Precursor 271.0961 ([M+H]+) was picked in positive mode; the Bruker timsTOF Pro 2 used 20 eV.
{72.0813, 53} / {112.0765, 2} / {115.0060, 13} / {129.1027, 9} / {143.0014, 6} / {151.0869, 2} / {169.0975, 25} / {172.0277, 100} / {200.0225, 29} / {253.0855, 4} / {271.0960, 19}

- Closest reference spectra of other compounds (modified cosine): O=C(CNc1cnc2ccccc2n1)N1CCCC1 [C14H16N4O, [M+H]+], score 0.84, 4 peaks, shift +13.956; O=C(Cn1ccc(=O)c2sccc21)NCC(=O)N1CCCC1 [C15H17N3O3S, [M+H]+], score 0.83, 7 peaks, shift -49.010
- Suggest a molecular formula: C11H15ClN4O2
- Major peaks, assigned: 200.0225 C7H7ClN3O2+, 172.0277 C6H7ClN3O+, 169.0975 C8H13N2O2+, 115.0060 C4H4ClN2+, 72.0813 C4H10N+
- Precursor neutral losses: C4H9N (pyrrolidine) to 200.0225
- Any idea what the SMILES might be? O=C(Cn1cc(Cl)cn1)NCC(=O)N1CCCC1
